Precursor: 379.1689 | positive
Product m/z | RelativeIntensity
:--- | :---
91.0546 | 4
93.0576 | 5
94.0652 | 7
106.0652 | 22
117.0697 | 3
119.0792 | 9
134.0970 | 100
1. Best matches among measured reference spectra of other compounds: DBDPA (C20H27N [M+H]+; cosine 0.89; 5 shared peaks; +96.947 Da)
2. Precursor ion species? [M+NH4]+
3. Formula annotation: C19H23NO4S
4. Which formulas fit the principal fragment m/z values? 134.0970 C9H12N+; 94.0652 C6H8N+; 93.0576 C6H7N+
5. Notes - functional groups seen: carboxylic acid, aniline nitrogen, sulfonamide, benzene ring
6. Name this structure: 2-methyl-2-[4-(2,4,6-trimethylbenzenesulfonamido)phenyl]propanoic acid
7. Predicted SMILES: Cc1cc(C)c(S(=O)(=O)Nc2ccc(C(C)(C)C(=O)O)cc2)c(C)c1
8. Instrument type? Bruker timsTOF Pro 2
9. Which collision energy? 60 eV
10. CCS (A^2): 191.5
